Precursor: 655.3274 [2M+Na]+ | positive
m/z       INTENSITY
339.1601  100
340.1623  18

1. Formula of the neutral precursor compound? C17H21FN4O
2. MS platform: Bruker timsTOF Pro 2
3. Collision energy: 20/40/60 eV combined
4. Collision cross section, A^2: 232.2
